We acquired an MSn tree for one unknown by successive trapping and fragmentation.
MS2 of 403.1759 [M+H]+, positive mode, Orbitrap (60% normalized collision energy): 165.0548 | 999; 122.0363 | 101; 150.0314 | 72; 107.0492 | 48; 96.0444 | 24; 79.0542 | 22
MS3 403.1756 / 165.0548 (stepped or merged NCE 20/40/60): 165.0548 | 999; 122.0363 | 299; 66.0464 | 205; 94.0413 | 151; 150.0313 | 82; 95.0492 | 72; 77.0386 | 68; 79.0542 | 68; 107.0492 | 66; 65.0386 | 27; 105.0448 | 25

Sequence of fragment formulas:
C22H27O7+, minus C13H18O4 gives C9H9O3+
Which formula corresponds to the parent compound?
C22H26O7
Structure, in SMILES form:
O=C(OC1(C)C(=O)C2=C(C=C(CCC)OC2)CC1O)c1c(C)cc(OC)cc1O
